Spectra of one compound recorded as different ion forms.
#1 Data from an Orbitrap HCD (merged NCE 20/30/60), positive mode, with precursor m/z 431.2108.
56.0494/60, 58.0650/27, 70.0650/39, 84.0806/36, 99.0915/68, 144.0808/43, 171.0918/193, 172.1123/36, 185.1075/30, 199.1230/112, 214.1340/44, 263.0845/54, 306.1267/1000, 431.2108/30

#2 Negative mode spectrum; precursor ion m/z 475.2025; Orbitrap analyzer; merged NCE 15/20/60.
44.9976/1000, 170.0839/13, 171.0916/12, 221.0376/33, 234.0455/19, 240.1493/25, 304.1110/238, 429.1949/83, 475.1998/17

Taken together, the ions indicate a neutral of 430.2035 from 431.2108 as [M+H]+, 430.2043 from 475.2025 as [M+HCOO]-.
formula	C22H30N4O3S
fragments	from the [M+H]+ precursor, 306.1267 C15H20N3O2S+; 199.1230 C13H15N2+; 171.0918 C11H11N2+; 99.0915 C5H11N2+; 56.0494 C3H6N+
smiles	C1CCCCC1NC(=O)N1CCCN(C2=NS(=O)(=O)C(c3ccccc3)=C2C)CC1
name	N-CYCLOHEXYL-4-(4-METHYL-1,1-DIOXIDO-5-PHENYL-3-ISOTHIAZOLYL)-1,4-DIAZEPANE-1-CARBOXAMIDE
